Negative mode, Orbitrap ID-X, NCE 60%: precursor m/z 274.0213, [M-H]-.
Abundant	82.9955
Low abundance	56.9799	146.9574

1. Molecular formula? C10H13NO4S2
2. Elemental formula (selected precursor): C10H12NO4S2-
3. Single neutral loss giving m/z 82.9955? C6H9NO4S
4. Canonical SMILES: O=C(O)C1CCCCN1S(=O)(=O)c1cccs1
